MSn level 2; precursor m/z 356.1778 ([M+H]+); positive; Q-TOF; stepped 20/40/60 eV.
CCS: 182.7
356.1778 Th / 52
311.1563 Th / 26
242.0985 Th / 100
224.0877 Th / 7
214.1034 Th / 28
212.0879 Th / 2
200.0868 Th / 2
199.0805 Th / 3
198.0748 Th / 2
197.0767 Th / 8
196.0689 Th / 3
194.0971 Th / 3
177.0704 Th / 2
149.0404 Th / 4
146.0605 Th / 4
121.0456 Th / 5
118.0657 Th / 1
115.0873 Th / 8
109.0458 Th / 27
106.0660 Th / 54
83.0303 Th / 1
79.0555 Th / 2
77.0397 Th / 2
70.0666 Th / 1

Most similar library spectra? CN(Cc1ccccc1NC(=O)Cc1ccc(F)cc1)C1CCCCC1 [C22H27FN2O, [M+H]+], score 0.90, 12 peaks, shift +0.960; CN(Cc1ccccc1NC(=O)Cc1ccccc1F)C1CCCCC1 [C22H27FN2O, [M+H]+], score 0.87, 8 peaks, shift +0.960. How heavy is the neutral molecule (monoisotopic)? 355.1696. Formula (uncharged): C20H22FN3O2. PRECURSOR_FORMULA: C20H23FN3O2+. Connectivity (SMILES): NC(=O)C1CCCN1Cc1ccccc1NC(=O)Cc1cccc(F)c1.
